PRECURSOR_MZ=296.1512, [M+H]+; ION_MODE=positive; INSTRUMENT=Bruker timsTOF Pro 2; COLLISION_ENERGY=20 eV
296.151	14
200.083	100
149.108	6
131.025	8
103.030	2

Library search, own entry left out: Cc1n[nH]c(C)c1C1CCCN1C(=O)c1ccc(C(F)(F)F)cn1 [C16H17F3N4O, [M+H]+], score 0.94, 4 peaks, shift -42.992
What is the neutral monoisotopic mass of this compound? 295.1433
Which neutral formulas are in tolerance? C16H17N5O (+2.1 ppm), C16H25NS2 (+3.7 ppm), C12H25NO5S (-4.8 ppm), C11H17F4N5 (+6.5 ppm); 20 CHNOPSFCl formulas within 10 ppm
Anyone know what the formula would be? C16H17N5O
Calculated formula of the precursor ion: C16H18N5O+
Structural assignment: Cc1n[nH]c(C)c1C1CCCN1C(=O)c1ccc(C#N)cn1
